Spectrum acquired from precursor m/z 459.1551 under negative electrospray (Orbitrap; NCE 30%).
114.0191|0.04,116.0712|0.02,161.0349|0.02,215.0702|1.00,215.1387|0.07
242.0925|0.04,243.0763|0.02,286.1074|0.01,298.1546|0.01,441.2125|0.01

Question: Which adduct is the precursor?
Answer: [M-H]-
Question: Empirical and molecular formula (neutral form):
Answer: C26H24N2O6
Question: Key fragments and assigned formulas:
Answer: 215.0702 C13H11O3-, 114.0191 C4H4NO3-
Question: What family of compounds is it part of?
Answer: Organic acids and derivatives > Carboxylic acids and derivatives
Question: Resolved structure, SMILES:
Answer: O=C(COc1ccc2c3c(c(=O)oc2c1)CCCC3)NC(Cc1c[nH]c2ccccc12)C(=O)O
